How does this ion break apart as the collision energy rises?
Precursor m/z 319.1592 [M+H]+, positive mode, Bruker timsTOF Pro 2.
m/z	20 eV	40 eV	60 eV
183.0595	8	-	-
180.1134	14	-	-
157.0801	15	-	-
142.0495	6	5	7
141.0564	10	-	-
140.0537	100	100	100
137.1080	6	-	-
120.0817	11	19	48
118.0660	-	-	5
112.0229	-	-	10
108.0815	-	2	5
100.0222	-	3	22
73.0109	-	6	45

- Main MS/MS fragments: 180.1134 C9H14N3O+; 157.0801 C7H13N2S+; 140.0537 C7H10NS+; 120.0817 C8H10N+; 100.0222 C4H6NS+
- What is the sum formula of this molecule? C16H22N4OS
- Structure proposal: c1nc(C(C)(C)NC(=O)NCC(C)c2ccncc2)sc1C
- Which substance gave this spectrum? 3-[2-(5-methyl-1,3-thiazol-2-yl)propan-2-yl]-1-[2-(pyridin-4-yl)propyl]urea
